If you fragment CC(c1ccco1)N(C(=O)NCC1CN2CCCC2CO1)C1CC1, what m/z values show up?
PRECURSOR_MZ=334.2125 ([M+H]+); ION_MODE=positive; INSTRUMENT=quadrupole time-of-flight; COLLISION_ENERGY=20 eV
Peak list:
Medium, 5 to 30%: 95.0492 [C6H7O+] / 152.1072 [C9H14NO+] / 157.1338 [C8H17N2O+]. Large, over 30%: 183.1133 [C9H15N2O2+] / 240.1711 [C12H22N3O2+] / 334.2132 [C18H28N3O3+].
CCS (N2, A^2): 181.2
